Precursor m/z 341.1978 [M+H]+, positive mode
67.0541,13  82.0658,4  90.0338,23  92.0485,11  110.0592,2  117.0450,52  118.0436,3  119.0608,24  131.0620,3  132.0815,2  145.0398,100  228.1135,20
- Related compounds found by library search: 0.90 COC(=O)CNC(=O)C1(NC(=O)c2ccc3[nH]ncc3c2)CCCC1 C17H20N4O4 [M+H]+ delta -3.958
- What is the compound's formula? C19H24N4O2
- What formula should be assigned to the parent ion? C19H25N4O2+
- Which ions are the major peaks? 228.1135 C13H14N3O+; 145.0398 C8H5N2O+; 119.0608 C7H7N2+; 117.0450 C7H5N2+; 90.0338 C6H4N+
- Total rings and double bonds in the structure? 10
- Please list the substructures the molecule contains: amide; benzene ring; pyrazole
- What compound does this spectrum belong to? N-{1-[(1-cyclopropylethyl)carbamoyl]cyclopentyl}-1H-indazole-5-carboxamide
- Inferred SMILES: C(C)(NC(=O)C1(NC(=O)c2ccc3[nH]ncc3c2)CCCC1)C1CC1
- MS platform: Bruker timsTOF Pro 2
- CE: 60 eV
- Collision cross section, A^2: 200.7
